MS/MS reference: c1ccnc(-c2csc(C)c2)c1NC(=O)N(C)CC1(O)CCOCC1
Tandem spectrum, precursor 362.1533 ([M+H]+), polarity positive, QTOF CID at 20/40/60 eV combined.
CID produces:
mz_array = [128.1076, 146.1182, 155.0611, 184.0640, 191.0644, 199.0332, 202.0200, 217.0441, 344.1443, 362.1545]
intensity_array = [3, 5, 2, 4, 2, 21, 3, 100, 6, 30]
